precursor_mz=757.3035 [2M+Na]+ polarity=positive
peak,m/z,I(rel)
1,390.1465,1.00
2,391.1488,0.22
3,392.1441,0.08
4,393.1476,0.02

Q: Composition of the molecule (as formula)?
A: C17H25N3O4S
Q: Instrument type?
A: Bruker timsTOF Pro 2
Q: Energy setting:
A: 40 eV
Q: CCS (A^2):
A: 260.4
